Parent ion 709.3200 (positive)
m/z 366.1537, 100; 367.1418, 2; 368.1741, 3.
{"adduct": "[2M+Na]+", "formula": "C17H21N5O3", "precursor_ion": "C34H42N10NaO6+", "name": "N-[(1,3-dioxaindan-4-yl)methyl]-5-methyl-1-(piperidin-4-yl)-1H-1,2,3-triazole-4-carboxamide", "smiles": "Cc1c(C(=O)NCc2cccc3c2OCO3)nnn1C1CCNCC1", "instrument": "Bruker timsTOF Pro 2", "collision_energy": "20 eV", "ccs": "273.2"}
